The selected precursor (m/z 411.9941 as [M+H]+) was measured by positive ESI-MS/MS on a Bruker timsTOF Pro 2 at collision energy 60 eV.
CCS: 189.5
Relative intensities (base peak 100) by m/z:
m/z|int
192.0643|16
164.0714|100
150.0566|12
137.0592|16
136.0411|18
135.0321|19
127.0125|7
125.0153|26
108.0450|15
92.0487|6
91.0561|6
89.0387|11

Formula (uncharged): C17H15BrClNO4. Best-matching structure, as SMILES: Cc1cc(OCC(=O)Nc2cc3c(cc2Br)OCCO3)ccc1Cl.
